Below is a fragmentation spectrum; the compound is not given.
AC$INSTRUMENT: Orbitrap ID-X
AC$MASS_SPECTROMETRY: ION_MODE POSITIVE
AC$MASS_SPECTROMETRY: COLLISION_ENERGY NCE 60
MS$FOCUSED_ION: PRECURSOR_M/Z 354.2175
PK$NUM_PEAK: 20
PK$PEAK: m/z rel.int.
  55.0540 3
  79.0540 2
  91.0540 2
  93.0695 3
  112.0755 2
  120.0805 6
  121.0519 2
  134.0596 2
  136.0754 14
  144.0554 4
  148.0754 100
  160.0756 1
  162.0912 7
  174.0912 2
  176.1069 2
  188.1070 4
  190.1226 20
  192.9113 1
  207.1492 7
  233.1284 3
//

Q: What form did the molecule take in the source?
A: [M+H]+
Q: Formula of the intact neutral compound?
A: C21H27N3O2
Q: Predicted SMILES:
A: c1(N2CCC(CNC(=O)c3cc4c([nH]3)CCCC4)C2)ccccc1OC
